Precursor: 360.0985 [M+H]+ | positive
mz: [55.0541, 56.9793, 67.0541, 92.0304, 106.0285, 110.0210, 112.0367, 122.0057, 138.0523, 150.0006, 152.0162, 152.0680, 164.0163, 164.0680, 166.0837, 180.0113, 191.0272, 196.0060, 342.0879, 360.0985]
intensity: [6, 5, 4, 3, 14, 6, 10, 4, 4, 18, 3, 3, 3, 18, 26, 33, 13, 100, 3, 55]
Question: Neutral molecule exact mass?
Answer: 359.0915
Question: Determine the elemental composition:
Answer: C15H16F3N3O2S
Question: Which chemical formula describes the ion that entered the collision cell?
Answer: C15H17F3N3O2S+
Question: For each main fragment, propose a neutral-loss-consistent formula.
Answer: 180.0113 C8H6NO2S+, 166.0837 C7H11F3N+, 150.0006 C7H4NOS+
Question: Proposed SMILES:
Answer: O=C(NCC1CCN(CC(F)(F)F)C1)c1csc(-c2ccoc2)n1
Question: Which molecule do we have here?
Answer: 2-(furan-3-yl)-N-{[1-(2,2,2-trifluoroethyl)pyrrolidin-3-yl]methyl}-1,3-thiazole-4-carboxamide
Question: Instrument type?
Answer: Orbitrap ID-X
Question: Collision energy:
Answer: merged NCE 20/45/60
